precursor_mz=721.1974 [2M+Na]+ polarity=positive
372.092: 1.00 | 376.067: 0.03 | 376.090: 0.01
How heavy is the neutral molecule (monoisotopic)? 349.1038. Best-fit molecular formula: C17H14F3N3O2. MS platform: Bruker timsTOF Pro 2. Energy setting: 60 eV. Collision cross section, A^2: 246.7.
